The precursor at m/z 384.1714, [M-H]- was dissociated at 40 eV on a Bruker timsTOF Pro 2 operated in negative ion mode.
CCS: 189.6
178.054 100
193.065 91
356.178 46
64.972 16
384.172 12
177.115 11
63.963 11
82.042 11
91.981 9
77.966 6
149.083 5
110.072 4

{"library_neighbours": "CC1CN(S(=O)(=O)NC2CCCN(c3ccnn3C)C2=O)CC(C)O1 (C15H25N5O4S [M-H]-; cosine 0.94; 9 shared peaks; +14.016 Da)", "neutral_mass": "385.1784", "formula": "C16H27N5O4S", "neutral_losses": "CO (carbon monoxide) to 356.178", "smiles": "CCn1nccc1N1CCCC(NS(=O)(=O)N2CC(C)OC(C)C2)C1=O"}
